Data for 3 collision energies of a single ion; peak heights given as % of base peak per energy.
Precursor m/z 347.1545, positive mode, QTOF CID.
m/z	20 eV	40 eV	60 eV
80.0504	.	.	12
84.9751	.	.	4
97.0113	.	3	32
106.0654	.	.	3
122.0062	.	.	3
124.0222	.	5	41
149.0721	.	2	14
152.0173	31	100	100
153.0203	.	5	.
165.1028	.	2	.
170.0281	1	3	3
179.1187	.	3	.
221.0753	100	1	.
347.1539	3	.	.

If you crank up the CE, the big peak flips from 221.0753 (C11H13N2OS+) to 152.0173 (C7H6NOS+).
- Which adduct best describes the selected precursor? [M+H]+
- Which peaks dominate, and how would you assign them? 221.0753 C11H13N2OS+; 152.0173 C7H6NOS+; 149.0721 C8H9N2O+; 124.0222 C6H6NS+; 80.0504 C5H6N+
- Deduce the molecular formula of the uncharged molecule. C17H22N4O2S
- Putative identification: 2-cyclopropyl-4-[2-(5-methoxy-1,3-dimethyl-1H-pyrazol-4-yl)pyrrolidine-1-carbonyl]-1,3-thiazole
- Structure, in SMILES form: COc1c(C2CCCN2C(=O)c2csc(C3CC3)n2)c(C)nn1C
